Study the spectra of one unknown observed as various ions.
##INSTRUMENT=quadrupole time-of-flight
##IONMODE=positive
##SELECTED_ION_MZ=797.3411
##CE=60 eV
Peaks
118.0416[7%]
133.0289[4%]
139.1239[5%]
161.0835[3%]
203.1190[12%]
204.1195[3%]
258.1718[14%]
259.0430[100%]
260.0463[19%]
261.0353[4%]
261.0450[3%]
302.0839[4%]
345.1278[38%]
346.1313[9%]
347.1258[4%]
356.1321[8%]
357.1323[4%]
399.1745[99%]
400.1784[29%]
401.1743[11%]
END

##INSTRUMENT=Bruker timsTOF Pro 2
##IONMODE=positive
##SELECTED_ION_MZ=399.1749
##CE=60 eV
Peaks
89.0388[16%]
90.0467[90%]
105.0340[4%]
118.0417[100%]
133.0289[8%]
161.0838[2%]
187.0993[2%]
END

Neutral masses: 398.1669 from 797.3411 as [2M+H]+, 398.1676 from 399.1749 as [M+H]+.
{"formula": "C22H26N2O3S", "fragments": "from the [M+H]+ precursor, 118.0417 C8H6O+, 105.0340 C7H5O+, 90.0467 C7H6+, 89.0388 C7H5+", "smiles": "O=C(c1ccc(CS(=O)(=O)c2ccccc2)cc1)N1CCN(CC2CC2)CC1", "name": "1-{4-[(benzenesulfonyl)methyl]benzoyl}-4-(cyclopropylmethyl)piperazine"}
